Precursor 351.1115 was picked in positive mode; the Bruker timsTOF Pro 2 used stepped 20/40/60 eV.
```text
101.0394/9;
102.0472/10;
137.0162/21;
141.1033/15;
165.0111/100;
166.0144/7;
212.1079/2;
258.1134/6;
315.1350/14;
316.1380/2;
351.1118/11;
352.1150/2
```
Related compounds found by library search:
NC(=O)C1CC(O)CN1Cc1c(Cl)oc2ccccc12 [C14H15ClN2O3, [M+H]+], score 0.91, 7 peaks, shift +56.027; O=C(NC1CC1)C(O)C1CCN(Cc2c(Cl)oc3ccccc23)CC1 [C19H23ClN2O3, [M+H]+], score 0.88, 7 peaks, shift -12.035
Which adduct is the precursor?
[M+H]+
Deduce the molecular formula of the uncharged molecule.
C17H19ClN2O4
Q: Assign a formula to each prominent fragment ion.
315.1350 C17H19N2O4+; 165.0111 C9H6ClO+; 141.1033 C7H13N2O+; 137.0162 C8H6Cl+; 102.0472 C8H6+
Structure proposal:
CNC(=O)C1CCC(C(=O)O)N(Cc2c(Cl)oc3ccccc23)C1
